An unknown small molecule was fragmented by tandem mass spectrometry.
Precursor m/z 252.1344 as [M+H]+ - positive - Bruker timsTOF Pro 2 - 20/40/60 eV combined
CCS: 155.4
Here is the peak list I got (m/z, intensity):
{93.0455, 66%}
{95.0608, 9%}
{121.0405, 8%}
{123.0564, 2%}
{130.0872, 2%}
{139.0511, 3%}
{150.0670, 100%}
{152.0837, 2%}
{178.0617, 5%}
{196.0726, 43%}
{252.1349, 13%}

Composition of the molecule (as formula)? C12H17N3O3. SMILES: c1(C)nccc(C(=O)N(CC(=O)O)C(C)CC)n1. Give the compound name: 2-[N-(butan-2-yl)-1-(2-methylpyrimidin-4-yl)formamido]acetic acid.
